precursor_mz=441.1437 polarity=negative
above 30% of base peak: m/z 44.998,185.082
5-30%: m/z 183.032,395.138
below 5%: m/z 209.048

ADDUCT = [M+HCOO]-
NEUTRAL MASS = 396.1465
FORMULA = C20H21ClN6O
FRAGMENTS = 395.138 C20H20ClN6O-; 185.082 C10H9N4-
GROUPS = urea, benzene ring, pyrazole, aryl chloride
SMILES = C(=O)(NCCn1nc(-c2cnccn2)cc1C1CC1)NCc1ccc(Cl)cc1
INSTRUMENT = Orbitrap ID-X
COLLISION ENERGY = 20% (normalized)
